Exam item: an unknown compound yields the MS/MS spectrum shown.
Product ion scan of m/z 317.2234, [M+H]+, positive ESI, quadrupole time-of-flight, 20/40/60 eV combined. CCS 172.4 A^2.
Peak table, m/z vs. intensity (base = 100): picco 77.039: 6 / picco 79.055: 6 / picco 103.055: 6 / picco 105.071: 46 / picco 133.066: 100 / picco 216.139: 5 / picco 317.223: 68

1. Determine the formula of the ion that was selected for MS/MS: C19H29N2O2+
2. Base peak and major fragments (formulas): 133.066 C9H9O+, 105.071 C8H9+, 103.055 C8H7+, 79.055 C6H7+, 77.039 C6H5+
3. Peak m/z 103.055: C8H7+
4. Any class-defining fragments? 77.039 = phenyl
5. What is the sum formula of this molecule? C19H28N2O2
6. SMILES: Cc1cccc(C(=O)N2CCC(N3CCOCC3C)CC2)c1C
7. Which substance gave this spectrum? 4-[1-(2,3-dimethylbenzoyl)piperidin-4-yl]-3-methylmorpholine
